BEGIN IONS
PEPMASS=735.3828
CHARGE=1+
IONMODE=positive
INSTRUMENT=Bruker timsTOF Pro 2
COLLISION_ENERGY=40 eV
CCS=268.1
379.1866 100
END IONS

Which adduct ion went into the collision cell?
[2M+Na]+
Composition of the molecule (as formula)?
C18H24N6O2
Hydrogen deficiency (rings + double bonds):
10
